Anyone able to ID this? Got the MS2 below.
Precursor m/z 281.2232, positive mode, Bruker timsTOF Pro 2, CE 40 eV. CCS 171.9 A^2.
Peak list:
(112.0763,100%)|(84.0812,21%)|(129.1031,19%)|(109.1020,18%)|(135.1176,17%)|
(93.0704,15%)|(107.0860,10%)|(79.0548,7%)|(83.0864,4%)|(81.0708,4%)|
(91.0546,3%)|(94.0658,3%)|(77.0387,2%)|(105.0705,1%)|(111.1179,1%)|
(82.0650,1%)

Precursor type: [M+H]+
Ion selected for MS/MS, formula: C16H29N2O2+
Which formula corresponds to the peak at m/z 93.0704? C7H9+
Identify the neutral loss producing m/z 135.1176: C6H14N2O2
Give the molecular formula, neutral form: C16H28N2O2
Number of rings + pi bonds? 4
Functional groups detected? amide, piperidine
Top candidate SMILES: CC(CC(=O)N1CCC(C(N)=O)CC1)C1CCCCC1
